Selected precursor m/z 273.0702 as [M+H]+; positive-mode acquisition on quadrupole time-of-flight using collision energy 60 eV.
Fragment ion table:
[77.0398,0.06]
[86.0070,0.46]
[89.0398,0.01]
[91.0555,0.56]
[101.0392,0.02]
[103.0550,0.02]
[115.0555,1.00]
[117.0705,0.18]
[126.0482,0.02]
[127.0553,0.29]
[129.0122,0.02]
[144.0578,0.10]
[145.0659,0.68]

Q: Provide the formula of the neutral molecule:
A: C14H12N2O2S
Q: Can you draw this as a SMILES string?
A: Cc1c(CNC(=O)c2cncs2)oc2ccccc12
